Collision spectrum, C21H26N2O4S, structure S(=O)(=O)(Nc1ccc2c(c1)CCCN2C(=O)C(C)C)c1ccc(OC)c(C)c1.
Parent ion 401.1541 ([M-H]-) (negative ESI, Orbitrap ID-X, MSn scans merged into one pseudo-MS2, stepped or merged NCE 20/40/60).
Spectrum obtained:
strong (>30%): 401.1538 [C21H25N2O4S-] 251.1183
medium (5-30%): 224.1078 322.1680 185.0271 [C8H9O3S-] 110.0608 [C6H8NO-] 279.1130 250.1110 321.1603 267.1255
weak (<5%): 282.1490 223.0874
